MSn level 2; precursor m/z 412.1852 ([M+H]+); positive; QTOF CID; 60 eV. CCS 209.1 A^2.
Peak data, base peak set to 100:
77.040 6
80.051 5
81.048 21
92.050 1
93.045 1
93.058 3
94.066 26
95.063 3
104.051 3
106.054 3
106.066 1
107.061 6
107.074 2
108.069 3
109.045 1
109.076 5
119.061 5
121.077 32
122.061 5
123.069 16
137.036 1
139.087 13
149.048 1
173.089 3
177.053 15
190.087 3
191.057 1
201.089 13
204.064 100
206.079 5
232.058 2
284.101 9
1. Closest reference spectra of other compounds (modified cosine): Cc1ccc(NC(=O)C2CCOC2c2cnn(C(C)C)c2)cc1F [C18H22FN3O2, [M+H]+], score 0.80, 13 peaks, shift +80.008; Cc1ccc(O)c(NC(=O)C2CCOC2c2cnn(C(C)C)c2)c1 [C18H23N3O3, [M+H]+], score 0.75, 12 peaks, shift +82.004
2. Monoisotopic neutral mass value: 411.1770
3. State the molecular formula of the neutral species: C20H24F3N3O3
4. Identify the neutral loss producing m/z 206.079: C11H14N2O2
5. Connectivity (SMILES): n1(C(C)C)cc(C2OCCC2C(=O)Nc2ccc(OCC(F)(F)F)c(C)c2)cn1
